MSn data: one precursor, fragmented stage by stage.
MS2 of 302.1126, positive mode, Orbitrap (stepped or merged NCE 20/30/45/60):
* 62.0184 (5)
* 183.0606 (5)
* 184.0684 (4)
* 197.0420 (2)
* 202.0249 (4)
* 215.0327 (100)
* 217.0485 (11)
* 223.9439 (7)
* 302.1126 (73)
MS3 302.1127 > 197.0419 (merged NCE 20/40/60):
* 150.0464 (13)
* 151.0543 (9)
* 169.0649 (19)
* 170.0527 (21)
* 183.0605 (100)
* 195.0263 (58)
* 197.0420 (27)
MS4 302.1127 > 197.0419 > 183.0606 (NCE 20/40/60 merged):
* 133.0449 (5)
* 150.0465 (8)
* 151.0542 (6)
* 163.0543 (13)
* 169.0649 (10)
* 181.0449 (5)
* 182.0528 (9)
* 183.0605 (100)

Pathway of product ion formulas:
C16H17FN3S+ -(C3H8FN3)-> C13H9S+
ADDUCT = [M+H]+
FORMULA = C16H16FN3S
SMILES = S(c1ccc(F)cc1)c1ccccc1CNC1=NCCN1
